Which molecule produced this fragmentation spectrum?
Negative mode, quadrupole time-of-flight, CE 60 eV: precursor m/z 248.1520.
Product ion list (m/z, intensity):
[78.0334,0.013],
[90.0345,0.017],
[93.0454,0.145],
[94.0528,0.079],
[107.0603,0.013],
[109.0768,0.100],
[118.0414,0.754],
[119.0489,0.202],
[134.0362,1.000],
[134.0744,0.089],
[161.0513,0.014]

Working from [M-H]-: M = 248.1520 + 1.0073 = 249.1593 Da.
The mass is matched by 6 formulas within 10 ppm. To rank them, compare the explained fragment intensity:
C12H19N5O +1.3 ppm, 99%
C9H20FN5O2 -3.3 ppm, 11%
C10H24N3O2P -5.4 ppm, 11%
C11H24ClN3O -6.1 ppm, 4%
C11H23NO5 +6.6 ppm, 4%
In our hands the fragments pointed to C12H19N5O: +1.3 ppm, RDBE 6.
My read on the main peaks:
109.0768 C6H9N2-, loss of C6H9N3O
94.0528 C5H6N2-, loss of C7H12N3O
93.0454 C5H5N2-, loss of C7H13N3O
Which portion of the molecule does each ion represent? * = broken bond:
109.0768 *c1cc(C(C)C)[nH]n1
Formula C12H19N5O - structure CC(C)c1cc(-c2nc(C(N)C(C)C)no2)n[nH]1.
